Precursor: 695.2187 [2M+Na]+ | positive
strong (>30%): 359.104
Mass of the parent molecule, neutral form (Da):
336.1144
Neutral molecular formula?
C16H20N2O4S
Note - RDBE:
8
Instrument:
Bruker timsTOF Pro 2
CE:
40 eV
Collision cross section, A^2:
245.5
